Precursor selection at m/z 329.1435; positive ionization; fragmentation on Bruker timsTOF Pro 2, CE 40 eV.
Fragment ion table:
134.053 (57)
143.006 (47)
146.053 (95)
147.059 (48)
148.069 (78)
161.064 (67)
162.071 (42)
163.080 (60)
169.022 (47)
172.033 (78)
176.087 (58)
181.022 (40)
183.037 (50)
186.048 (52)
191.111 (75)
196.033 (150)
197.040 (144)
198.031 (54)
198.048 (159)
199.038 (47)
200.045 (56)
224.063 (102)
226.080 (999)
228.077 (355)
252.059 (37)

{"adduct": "[M+H]+", "neutral_mass": "328.1354", "formula": "C16H22ClFN2O2", "groups": "amide; methoxy; tertiary amine; benzene ring; pyrrolidine; aryl fluoride; aryl chloride", "smiles": "CCN1CCC(NC(=O)C(C)OC)C1c1ccc(Cl)c(F)c1"}
